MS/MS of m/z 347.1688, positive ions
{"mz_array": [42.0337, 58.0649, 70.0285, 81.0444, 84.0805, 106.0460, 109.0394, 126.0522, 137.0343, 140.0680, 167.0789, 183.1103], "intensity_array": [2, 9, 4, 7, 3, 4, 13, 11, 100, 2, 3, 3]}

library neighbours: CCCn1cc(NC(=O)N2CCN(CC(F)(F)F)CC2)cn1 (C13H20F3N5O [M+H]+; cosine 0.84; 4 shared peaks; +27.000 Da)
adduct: [M+H]+
neutral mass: 346.1617
formula: C15H21F3N4O2
smiles: CCOc1ncccc1NC(=O)N1CCN(CC(F)(F)F)C(C)C1
instrument: Orbitrap ID-X
collision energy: NCE 60%
